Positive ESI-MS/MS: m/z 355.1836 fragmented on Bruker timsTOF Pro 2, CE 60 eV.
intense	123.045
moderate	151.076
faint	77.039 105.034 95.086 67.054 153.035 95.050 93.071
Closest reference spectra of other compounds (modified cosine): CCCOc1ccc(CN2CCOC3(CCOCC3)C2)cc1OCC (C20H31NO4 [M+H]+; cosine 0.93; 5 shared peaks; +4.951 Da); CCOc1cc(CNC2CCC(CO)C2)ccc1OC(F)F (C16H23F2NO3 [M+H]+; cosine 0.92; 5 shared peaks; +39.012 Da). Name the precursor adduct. [M+H]+. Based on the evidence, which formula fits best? C18H24F2N2O3. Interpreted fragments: 105.034 C7H5O+, 95.086 C7H11+, 77.039 C6H5+. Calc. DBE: 7. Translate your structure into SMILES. CCOc1cc(CNC(=O)N2CC3(CCCC3)C2)ccc1OC(F)F.
